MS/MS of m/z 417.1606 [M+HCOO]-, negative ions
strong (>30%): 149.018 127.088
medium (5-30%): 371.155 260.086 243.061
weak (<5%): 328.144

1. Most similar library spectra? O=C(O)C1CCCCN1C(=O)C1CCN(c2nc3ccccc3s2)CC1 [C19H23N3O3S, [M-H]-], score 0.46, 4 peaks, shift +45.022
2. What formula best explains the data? C19H24N4O2S
3. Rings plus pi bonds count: 10
4. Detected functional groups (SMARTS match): amide, benzene ring, piperidine, thiazole
5. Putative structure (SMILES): NC(=O)C1CCCN(C(=O)C2CCN(c3nc4ccccc4s3)CC2)C1
6. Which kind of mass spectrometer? Bruker timsTOF Pro 2
7. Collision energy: 40 eV
8. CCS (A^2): 204.5
